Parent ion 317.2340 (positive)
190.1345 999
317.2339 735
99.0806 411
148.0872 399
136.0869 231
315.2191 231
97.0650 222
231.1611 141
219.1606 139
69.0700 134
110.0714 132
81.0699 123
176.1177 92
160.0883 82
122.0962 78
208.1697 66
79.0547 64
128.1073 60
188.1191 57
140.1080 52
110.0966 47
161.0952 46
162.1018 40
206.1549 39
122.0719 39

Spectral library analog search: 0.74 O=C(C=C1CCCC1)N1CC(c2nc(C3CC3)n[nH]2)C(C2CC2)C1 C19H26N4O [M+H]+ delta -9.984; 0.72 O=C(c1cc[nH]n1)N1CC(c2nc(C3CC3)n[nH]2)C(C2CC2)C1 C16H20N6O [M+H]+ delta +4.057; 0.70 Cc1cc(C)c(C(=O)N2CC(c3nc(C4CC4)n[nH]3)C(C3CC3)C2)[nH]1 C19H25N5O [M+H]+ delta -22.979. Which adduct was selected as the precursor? [M+H]+. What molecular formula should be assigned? C18H28N4O. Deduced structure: C1CC(CN2CC(c3nc(C4CC4)n[nH]3)C(C3CC3)C2)CCO1. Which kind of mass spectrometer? Bruker timsTOF Pro 2. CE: 40 eV. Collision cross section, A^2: 179.8.
